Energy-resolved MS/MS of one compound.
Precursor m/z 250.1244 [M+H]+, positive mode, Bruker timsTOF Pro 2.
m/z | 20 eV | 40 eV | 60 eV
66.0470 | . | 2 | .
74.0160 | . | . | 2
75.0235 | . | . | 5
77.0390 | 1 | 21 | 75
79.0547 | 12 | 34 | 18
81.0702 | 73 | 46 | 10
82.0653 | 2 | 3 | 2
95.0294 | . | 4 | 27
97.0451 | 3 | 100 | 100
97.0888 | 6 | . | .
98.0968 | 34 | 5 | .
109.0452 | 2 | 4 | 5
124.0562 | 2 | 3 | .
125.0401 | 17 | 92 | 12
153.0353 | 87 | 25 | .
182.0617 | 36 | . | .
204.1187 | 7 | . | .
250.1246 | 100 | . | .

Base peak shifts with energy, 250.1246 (C14H17FNO2+) first, then 97.0451 (C6H6F+) at the top of the ramp.
Question: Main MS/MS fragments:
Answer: 182.0617 C9H9FNO2+; 153.0353 C8H6FO2+; 125.0401 C7H6FO+; 98.0968 C6H12N+; 97.0451 C6H6F+; 95.0294 C6H4F+; 81.0702 C6H9+; 79.0547 C6H7+
Question: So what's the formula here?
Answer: C14H16FNO2
Question: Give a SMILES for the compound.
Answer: c1cc(C(C(=O)O)N2CC3CC2(C)C3)ccc1F
Question: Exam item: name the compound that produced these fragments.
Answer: 2-(4-fluorophenyl)-2-{1-methyl-2-azabicyclo[2.1.1]hexan-2-yl}acetic acid
